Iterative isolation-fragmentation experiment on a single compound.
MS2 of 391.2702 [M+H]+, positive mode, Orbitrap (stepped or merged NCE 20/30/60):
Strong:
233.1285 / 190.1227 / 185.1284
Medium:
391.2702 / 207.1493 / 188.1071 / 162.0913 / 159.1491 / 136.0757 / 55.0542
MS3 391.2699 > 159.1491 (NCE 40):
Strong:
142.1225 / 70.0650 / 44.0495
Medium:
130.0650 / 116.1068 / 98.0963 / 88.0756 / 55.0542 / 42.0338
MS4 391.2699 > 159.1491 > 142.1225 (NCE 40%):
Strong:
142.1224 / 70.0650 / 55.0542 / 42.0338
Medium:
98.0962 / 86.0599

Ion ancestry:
C21H35N4O3+ -(C13H16N2O2)-> C8H19N2O+ -(H3N)-> C8H16NO+
1. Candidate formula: C21H34N4O3
2. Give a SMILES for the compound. O1CCN(CCNC(=O)NC2CCN(c3ccccc3OC)CC2)CC1(C)C
